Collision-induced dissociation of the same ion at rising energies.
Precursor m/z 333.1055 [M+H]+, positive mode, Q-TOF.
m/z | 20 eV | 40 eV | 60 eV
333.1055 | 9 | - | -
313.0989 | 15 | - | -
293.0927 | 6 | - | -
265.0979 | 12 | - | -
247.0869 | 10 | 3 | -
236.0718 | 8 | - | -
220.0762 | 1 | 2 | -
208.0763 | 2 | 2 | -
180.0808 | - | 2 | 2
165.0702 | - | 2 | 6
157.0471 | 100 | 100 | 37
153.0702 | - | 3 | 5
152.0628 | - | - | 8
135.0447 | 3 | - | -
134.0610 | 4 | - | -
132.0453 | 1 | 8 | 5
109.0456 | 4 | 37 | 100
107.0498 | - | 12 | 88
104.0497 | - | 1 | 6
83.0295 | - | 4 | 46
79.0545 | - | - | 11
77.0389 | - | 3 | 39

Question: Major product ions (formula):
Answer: 313.0989 C17H14FN2O3+, 157.0471 C8H7F2O+, 79.0545 C6H7+, 77.0389 C6H5+
Question: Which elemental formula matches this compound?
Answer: C17H14F2N2O3
Question: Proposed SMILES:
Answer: O=C(Cc1noc2ccccc12)NCc1cccc(OC(F)F)c1
